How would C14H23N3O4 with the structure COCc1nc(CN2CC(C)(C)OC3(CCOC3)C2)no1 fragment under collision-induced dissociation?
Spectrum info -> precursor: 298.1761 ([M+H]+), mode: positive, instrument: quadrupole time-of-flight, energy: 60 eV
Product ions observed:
BIG PEAKS (over 30%) at m/z 84.0807; 98.0968; 100.1121.
MID-SIZE PEAKS (5 to 30%) at m/z 68.0501; 70.0653; 71.0126; 71.0489; 81.0334; 82.0651; 83.0498; 83.0731; 85.0888; 86.0964; 96.0808; 128.1074.
SMALL PEAKS (up to 5%) at m/z 184.1324.
CCS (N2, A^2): 168.1
